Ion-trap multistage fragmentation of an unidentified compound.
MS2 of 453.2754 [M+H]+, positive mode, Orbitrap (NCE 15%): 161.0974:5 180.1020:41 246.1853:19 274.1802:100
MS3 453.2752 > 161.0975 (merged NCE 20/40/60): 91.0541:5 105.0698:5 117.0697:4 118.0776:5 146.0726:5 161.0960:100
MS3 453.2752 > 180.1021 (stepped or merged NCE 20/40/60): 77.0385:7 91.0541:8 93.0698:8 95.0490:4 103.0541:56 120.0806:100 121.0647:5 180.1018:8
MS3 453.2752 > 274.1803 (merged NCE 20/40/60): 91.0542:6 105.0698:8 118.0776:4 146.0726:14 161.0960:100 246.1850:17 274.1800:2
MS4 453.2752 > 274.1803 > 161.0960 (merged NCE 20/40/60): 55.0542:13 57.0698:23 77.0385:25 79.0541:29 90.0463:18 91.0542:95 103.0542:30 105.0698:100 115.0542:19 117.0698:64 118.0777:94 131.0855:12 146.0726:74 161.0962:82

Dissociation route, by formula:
C27H37N2O4+ -(C17H23NO2)-> C10H14NO2+
C27H37N2O4+ -(C10H13NO2)-> C17H24NO2+ -(C6H11NO)-> C11H13O+
Question: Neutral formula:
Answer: C27H36N2O4
Question: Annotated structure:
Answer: COC(=O)C(Cc1ccccc1)NC(=O)C(CC(C)C)NC(=O)c1ccc(C(C)(C)C)cc1
